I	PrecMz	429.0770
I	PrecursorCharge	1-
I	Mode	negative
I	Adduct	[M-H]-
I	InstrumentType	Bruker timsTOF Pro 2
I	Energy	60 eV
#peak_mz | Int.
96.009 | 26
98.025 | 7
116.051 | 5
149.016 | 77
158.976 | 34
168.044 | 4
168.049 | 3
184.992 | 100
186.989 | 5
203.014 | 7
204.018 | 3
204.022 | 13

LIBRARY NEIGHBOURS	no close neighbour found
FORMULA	C22H20Cl2N2O3
FRAGMENTS	158.976 C7H5Cl2-; 149.016 C9H6Cl-; 96.009 C4H2NO2-
GROUPS	ester; amide; methoxy; benzene ring; indole; aryl chloride
SMILES	COC(=O)C(Cc1c[nH]c2ccccc12)NC(=O)C1CC1c1ccc(Cl)cc1Cl
NAME	methyl (2R)-2-{[2-(2,4-dichlorophenyl)cyclopropyl]formamido}-3-(1H-indol-3-yl)propanoate
